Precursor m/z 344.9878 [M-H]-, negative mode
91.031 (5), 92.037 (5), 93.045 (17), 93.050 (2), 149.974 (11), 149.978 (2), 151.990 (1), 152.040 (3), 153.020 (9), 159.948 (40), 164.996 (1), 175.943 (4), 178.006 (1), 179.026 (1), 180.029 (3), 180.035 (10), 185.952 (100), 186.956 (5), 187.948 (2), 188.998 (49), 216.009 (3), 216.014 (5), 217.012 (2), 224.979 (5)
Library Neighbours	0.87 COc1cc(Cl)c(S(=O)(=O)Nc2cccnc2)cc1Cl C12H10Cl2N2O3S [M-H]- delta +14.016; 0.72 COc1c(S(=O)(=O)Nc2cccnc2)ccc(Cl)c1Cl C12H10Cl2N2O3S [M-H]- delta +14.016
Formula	C13H12Cl2N2O3S
Precursor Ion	C13H11Cl2N2O3S-
Fragments	159.948 C6H2Cl2O-, 93.045 C5H5N2-, 91.031 C5H3N2-
Name	2,5-dichloro-4-ethoxy-N-(pyridin-3-yl)benzene-1-sulfonamide
Smiles	CCOc1cc(Cl)c(S(=O)(=O)Nc2cccnc2)cc1Cl
Instrument	Bruker timsTOF Pro 2
Collision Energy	60 eV
Ccs	173.3
